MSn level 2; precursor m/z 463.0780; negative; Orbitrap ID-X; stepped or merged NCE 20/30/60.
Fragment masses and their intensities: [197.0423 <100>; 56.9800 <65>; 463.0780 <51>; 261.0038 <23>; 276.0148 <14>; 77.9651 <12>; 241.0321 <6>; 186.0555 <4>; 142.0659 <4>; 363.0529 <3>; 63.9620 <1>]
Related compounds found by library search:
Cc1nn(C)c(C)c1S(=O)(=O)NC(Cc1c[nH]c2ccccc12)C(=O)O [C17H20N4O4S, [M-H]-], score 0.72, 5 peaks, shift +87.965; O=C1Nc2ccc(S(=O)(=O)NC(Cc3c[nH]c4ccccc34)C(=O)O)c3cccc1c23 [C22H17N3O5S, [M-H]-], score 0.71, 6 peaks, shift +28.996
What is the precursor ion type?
[M-H]-
Monoisotopic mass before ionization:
464.0864
From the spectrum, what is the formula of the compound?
C24H20N2O4S2
Which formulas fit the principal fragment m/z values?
276.0148 C13H10NO2S2-, 261.0038 C13H9O2S2-, 77.9651 NO2S-
Chemical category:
Amino acids, peptides, and analogues
What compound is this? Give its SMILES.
Cc1ccc(C#Cc2ccc(S(=O)(=O)NC(Cc3c[nH]c4ccccc34)C(=O)O)s2)cc1
